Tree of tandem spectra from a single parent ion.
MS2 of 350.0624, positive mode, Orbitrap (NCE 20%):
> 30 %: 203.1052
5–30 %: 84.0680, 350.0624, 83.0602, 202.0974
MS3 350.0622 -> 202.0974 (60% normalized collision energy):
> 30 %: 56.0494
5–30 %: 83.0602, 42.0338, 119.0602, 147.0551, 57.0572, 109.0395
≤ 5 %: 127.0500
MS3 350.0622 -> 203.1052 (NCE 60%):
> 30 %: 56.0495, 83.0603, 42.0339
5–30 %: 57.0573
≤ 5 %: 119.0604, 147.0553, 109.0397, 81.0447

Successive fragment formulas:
C15H16N3O3S2+ -(C4H4O2S2)-> C11H12N3O+
C15H16N3O3S2+ -(C4H3O2S2)-> C11H13N3O+
1. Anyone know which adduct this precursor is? [M+H]+
2. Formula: C15H15N3O3S2
3. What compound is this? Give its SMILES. Cc1c(NS(=O)(=O)c2cccs2)c(=O)n(-c2ccccc2)n1C
